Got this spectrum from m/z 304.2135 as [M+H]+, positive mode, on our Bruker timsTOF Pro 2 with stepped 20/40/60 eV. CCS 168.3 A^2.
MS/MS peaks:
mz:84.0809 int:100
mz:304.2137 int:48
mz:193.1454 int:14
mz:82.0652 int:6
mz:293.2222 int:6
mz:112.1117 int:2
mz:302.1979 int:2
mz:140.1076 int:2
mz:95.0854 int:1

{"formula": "C16H25N5O", "smiles": "C1CC(c2nnc3n2CCC3)CCN1C(=O)C1CCCN1C"}
